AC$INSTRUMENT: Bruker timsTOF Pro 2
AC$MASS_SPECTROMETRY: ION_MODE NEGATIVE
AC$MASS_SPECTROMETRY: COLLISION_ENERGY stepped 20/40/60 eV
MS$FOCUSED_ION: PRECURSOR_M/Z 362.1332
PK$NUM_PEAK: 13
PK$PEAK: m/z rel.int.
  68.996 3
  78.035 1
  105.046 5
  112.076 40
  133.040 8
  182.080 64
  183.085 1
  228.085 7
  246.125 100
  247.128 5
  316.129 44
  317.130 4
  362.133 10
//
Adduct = [M+HCOO]-
Neutral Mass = 317.1351
Precursor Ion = C15H19F3N3O4-
Fragments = 316.129 C14H17F3N3O2-; 246.125 C13H16N3O2-; 182.080 C7H11F3NO-; 133.040 C7H5N2O-; 112.076 C6H10NO-
Formula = C14H18F3N3O2
Smiles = O=C(NCc1cccnc1)N1CCC(C(O)C(F)(F)F)CC1
